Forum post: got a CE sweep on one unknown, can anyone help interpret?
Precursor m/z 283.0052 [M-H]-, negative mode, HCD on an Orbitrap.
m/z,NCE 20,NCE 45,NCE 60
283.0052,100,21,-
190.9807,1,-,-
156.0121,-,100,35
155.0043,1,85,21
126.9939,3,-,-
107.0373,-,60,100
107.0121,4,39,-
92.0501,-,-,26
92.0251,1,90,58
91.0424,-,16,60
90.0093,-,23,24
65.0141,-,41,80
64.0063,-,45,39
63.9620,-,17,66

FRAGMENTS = 156.0121 C6H6NO2S-, 92.0501 C6H6N-, 92.0251 C4H2N3-, 91.0424 C6H5N-, 90.0093 C4N3-, 63.9620 O2S-
FORMULA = C10H9ClN4O2S
NAME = Sulfaclozine
SMILES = Nc1ccc(S(=O)(=O)Nc2cncc(Cl)n2)cc1
